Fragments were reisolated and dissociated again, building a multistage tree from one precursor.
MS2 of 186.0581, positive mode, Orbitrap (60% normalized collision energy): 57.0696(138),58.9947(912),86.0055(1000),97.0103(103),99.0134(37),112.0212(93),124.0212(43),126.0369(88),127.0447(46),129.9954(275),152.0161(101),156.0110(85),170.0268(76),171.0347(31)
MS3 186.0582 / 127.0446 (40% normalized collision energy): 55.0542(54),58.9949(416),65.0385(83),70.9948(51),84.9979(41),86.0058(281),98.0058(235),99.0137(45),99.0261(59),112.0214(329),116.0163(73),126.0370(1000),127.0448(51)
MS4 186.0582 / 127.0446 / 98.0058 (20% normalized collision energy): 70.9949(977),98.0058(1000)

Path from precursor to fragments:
C8H12NO2S+, minus C2H3O2 gives C6H9NS+, minus C2H5 gives C4H4NS+
{"adduct": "[M+H]+", "formula": "C8H11NO2S", "smiles": "c1(C(=O)O)scnc1C(C)(C)C", "name": "4-tert-butyl-1,3-thiazole-5-carboxylic acid"}
